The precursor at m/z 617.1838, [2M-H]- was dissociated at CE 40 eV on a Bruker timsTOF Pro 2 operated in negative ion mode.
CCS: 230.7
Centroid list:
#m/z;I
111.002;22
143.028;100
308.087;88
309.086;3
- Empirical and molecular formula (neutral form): C14H16FN3O2S
- Candidate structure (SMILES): COCc1csc(NC(=O)NCCc2ccccc2F)n1
